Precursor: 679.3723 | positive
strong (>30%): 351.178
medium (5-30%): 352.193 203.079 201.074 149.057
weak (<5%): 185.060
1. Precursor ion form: [2M+Na]+
2. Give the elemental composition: C18H24N4O2
3. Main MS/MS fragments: 201.074 C8H10N4NaO+
4. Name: N-{5,6-dimethyl-4-oxo-1H,4H,5H-pyrazolo[4,3-c]pyridin-3-yl}-2-(1-ethenylcyclohexyl)acetamide
5. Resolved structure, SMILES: C=CC1(CC(=O)Nc2n[nH]c3cc(C)n(C)c(=O)c23)CCCCC1
6. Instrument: Bruker timsTOF Pro 2
7. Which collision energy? 60 eV
8. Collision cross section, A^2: 267.0
